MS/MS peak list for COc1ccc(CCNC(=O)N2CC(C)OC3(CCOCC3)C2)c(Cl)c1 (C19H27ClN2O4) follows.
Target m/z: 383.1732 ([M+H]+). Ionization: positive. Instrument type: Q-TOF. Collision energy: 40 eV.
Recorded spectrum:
Intense (over 30%) | 172.134	97.065	169.042
Moderate (5 to 30%) | 154.123	124.113	110.097	111.068	79.055
